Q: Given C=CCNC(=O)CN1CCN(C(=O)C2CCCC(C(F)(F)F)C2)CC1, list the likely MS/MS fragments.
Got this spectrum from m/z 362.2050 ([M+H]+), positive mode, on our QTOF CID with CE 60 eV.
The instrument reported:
                  MZ    RelativeIntensity
-----------------------------------------
              70.066                  142
              84.069                   83
              85.046                   72
              91.055                  254
              95.030                   71
              99.092                  665
             103.036                   91
             109.045                  520
             111.061                 1000
             131.067                  861
             151.074                   89
             248.127                   49
